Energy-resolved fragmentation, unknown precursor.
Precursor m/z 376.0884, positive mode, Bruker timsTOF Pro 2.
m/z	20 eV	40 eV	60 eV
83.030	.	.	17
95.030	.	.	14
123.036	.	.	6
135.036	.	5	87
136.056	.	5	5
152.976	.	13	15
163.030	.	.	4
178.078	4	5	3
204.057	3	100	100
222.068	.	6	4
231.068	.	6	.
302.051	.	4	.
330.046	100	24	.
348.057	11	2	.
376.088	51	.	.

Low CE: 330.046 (C14H9FN5O2S+) most intense. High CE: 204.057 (C10H7FN3O+) most intense.
Question: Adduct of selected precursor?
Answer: [M+H]+
Question: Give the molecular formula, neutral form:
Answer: C16H14FN5O3S
Question: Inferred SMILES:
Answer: CCOC(=O)c1csc(NC(=O)c2nc(C)n(-c3ccc(F)cc3)n2)n1
